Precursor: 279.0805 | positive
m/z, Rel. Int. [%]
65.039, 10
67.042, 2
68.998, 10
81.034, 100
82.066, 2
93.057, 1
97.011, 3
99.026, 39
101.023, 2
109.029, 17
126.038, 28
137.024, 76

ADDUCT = [M+H]+
NEUTRAL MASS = 278.0725
FORMULA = C13H14N2O3S
FRAGMENTS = 137.024 C7H5O3+, 126.038 C6H8NS+, 109.029 C6H5O2+, 97.011 C5H5S+, 81.034 C5H5O+, 65.039 C5H5+
GROUPS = amide, phenol, benzene ring, thiazole
SMILES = CCc1cnc(CNC(=O)c2ccc(O)cc2O)s1
NAME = N-[(5-ethyl-1,3-thiazol-2-yl)methyl]-2,4-dihydroxybenzamide
INSTRUMENT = Bruker timsTOF Pro 2
COLLISION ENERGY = 60 eV
CCS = 163.3
